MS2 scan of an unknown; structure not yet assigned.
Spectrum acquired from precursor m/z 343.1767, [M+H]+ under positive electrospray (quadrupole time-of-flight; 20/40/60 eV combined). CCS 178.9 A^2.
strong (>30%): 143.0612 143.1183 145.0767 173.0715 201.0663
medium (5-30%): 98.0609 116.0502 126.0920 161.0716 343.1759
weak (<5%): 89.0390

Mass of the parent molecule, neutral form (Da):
342.1692
Elemental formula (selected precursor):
C18H23N4O3+
For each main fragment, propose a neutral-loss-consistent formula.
201.0663 C11H9N2O2+; 173.0715 C10H9N2O+; 145.0767 C9H9N2+; 143.1183 C7H15N2O+; 143.0612 C9H7N2+
The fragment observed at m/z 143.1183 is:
C7H15N2O+
What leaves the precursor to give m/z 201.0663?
C7H14N2O
Composition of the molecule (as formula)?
C18H22N4O3
Degrees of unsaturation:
10
Structural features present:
amide; lactam; nitrile; pyridine
Structure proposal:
C(=O)(Cn1cc2c(c(C#N)c1=O)CCC2)NCCCN1CCCC1=O
